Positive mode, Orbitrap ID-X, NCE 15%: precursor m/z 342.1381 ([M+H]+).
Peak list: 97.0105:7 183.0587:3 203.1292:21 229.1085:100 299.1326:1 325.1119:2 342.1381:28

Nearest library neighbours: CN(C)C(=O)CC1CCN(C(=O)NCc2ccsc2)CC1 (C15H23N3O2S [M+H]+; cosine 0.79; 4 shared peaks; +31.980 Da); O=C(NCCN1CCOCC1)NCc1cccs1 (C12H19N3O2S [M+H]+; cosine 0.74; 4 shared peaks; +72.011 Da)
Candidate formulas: C17H19N5OS (-0.6 ppm), C9H23N7O3S2 (+1.3 ppm), C12H22F2N3O4P (-2.3 ppm), C12H19F4N5S (+3.2 ppm), C12H14F3N9 (-4.7 ppm); 27 CHNOPSFCl formulas within 5 ppm
Which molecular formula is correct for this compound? C17H19N5OS
Structure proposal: Cc1cc(-c2cccnc2)nn1CCNC(=O)NCc1cccs1
